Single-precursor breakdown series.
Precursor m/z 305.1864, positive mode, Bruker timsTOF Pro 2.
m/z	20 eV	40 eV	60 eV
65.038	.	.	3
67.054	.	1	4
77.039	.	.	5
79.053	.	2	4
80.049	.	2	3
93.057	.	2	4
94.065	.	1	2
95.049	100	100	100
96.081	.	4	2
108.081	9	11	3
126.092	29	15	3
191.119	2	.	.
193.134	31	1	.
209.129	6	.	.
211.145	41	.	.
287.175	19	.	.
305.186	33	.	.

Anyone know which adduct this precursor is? [M+H]+. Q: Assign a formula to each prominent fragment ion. 287.175 C17H23N2O2+, 211.145 C11H19N2O2+, 193.134 C11H17N2O+, 126.092 C7H12NO+, 108.081 C7H10N+, 95.049 C6H7O+. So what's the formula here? C17H24N2O3. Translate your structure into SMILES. N(Cc1ccc(C)o1)(C(=O)CN1CC(O)C2(CC2)C1)C1CC1.
